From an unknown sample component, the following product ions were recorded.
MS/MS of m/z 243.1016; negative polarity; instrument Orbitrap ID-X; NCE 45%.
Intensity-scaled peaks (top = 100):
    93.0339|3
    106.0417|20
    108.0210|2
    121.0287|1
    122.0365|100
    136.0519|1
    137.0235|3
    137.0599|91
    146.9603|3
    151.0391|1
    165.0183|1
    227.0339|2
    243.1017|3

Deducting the [M-H]- adduct from the precursor gives 243.1016 + 1.0073 = 244.1089 Da.
Against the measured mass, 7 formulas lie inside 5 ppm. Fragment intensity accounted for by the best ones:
C9H17N4O2P -0.1 ppm, 96%
C8H13FN6O2 +1.9 ppm, 96%
C15H16O3 -4.4 ppm, 97%
Fragment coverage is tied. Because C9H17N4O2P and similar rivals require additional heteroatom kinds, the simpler C15H16O3 is chosen (-4.4 ppm; RDBE 8).
Annotated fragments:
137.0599 C8H9O2-, loss of C7H6O
122.0365 C7H6O2-, loss of C8H9O
106.0417 C7H6O-, loss of C8H9O2
93.0339 C6H5O-, loss of C9H10O2
Fragment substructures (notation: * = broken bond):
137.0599 *Cc1cc(O)cc(OC)c1
122.0365 *c1cc(O)cc(OC)c1
106.0417 *Cc1ccccc1O
93.0339 *c1ccccc1O
Biosynthetic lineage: Shikimates and Phenylpropanoids; Stilbenoids
The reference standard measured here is Batatasin IV, C15H16O3, COc1cc(O)cc(CCc2ccccc2O)c1.
